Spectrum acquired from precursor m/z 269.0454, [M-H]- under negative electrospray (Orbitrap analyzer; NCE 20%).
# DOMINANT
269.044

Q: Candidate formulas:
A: C9H3FN10 (+0.2 ppm), C13H12F2O2S (+0.3 ppm), C15H10O5 (-0.5 ppm), C8H16ClN2O4P (-3.5 ppm); 21 CHNOPSFCl formulas within 5 ppm
Q: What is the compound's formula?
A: C15H10O5
Q: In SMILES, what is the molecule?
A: O=c1cc(-c2ccc(O)c(O)c2)oc2cc(O)ccc12
Q: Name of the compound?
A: 7,3',4'-Trihydroxyflavone
Q: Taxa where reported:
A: Vicia faba, Trigonella foenum-graecum, among others
